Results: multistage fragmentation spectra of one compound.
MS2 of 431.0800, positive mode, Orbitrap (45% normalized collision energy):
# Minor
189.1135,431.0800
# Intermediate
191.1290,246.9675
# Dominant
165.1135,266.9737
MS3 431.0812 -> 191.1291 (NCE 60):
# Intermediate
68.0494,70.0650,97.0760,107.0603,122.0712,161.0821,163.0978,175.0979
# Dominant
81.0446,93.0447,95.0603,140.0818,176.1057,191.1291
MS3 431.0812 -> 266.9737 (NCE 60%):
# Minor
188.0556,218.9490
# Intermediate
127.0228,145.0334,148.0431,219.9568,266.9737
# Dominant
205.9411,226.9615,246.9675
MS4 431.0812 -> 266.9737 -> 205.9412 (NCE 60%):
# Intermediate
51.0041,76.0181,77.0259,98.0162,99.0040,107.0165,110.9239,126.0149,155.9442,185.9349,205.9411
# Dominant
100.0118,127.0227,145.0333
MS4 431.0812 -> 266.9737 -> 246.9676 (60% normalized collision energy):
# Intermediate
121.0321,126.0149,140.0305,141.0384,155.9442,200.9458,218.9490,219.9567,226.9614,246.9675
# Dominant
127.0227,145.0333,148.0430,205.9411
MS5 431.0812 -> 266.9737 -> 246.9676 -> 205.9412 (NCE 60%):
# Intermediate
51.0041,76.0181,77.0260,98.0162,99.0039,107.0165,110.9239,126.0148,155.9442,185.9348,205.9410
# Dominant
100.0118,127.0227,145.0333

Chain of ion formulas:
C16H19BrF3N6+ -(C6H4BrF3N2)-> C10H15N4+
C16H19BrF3N6+ -(C8H12N4)-> C8H7BrF3N2+ -(C2H4FN)-> C6H3BrF2N+
C16H19BrF3N6+ -(C8H12N4)-> C8H7BrF3N2+ -(FH)-> C8H6BrF2N2+ -(C2H3N)-> C6H3BrF2N+
adduct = [M+H]+
formula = C16H18BrF3N6
smiles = CN(C)c1ccnc(N2CCN(c3ncc(Br)cc3C(F)(F)F)CC2)n1
name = 2-{4-[5-bromo-3-(trifluoromethyl)pyridin-2-yl]piperazin-1-yl}-N,N-dimethylpyrimidin-4-amine
